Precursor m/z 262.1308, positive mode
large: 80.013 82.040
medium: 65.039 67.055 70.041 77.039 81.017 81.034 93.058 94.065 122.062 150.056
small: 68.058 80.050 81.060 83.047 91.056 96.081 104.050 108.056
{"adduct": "[M+H]+", "neutral_mass": "261.1226", "candidate_formulas": "C10H20N3O3P (-2.7 ppm), C12H15N5O2 (+3.6 ppm), C7H15F4N5O (+8.6 ppm), C11H19NO6 (+8.8 ppm); 12 CHNOPSFCl formulas within 10 ppm", "formula": "C12H15N5O2", "precursor_ion": "C12H16N5O2+", "groups": "amide", "smiles": "c1(CN(C)C(=O)c2onc3c2CCCC3)nnc[nH]1", "instrument": "Bruker timsTOF Pro 2", "collision_energy": "60 eV", "ccs": "164.3"}
